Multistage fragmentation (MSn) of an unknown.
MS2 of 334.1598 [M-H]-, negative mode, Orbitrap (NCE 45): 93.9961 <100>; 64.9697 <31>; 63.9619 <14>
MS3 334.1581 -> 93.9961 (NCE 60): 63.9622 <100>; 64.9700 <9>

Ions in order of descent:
C17H24N3O2S- -(C16H20N2)-> CH4NO2S-
Proposed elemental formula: C17H25N3O2S. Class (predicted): Indoles and derivatives / Indoles. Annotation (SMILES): N1(C)CCC(c2c[nH]c3ccc(CCS(=O)(=O)NC)cc23)CC1. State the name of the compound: naratriptan.
